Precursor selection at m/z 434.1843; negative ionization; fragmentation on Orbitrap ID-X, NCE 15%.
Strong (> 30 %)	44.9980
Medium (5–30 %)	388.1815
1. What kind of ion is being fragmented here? [M+HCOO]-
2. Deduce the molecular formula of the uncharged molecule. C19H24FN5O3
3. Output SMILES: Cn1ccc(N2CCCC(NC(=O)NC(CO)Cc3ccc(F)cc3)C2=O)n1
